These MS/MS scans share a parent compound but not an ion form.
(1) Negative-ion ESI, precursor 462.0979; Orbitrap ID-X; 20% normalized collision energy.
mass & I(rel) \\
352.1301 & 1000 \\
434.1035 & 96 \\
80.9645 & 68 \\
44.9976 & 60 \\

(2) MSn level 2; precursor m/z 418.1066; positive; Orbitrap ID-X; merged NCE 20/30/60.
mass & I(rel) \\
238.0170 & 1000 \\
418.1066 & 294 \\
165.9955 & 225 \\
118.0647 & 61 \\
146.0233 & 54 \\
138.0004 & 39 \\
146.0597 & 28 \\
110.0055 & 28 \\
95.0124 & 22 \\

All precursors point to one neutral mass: 417.0997 from 462.0979 as [M+HCOO]-, 417.0993 from 418.1066 as [M+H]+.
Formula: C19H19N3O6S
Fragments: from the [M+H]+ precursor, 238.0170 C10H8NO4S+; 165.9955 C7H4NO2S+; 138.0004 C6H4NOS+; 118.0647 C8H8N+
Smiles: O=C(c1cccc(N2C(=O)CCS2(=O)=O)c1)N1CCN(C(=O)c2ccco2)CC1
